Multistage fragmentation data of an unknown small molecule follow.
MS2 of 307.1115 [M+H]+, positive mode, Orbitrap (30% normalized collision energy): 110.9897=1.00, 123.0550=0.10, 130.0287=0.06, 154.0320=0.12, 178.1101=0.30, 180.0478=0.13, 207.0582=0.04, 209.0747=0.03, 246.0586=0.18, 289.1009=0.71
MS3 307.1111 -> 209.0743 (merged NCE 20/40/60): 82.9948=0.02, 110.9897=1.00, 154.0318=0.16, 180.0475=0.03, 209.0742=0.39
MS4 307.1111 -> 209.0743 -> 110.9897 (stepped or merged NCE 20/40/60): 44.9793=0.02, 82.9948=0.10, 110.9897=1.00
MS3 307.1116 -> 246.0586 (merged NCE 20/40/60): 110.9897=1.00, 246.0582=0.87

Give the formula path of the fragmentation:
C15H19N2O3S+ -(C5H6O2)-> C10H13N2OS+ -(C5H10N2)-> C5H3OS+
C15H19N2O3S+ -(C2H7NO)-> C13H12NO2S+
1. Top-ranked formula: C15H18N2O3S
2. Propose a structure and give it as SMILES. O=C(c1cccs1)N1CCN(CC(O)c2ccco2)CC1
